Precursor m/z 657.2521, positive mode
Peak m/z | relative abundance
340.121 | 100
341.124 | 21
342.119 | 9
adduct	[2M+Na]+
formula	C15H19N5OS
instrument	Bruker timsTOF Pro 2
collision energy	20 eV
ccs	248.2
